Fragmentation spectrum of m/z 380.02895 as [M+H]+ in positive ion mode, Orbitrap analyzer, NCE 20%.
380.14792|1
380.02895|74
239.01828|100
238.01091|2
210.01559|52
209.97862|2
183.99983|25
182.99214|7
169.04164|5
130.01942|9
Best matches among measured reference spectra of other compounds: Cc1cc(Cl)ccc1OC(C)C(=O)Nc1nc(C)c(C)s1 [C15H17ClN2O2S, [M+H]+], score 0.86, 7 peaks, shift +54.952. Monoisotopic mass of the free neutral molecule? 379.0216. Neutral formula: C16H14ClN3O2S2. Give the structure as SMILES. Cc1cc(Cl)ccc1OC(C)C(=O)Nc1nnc(-c2cccs2)s1.
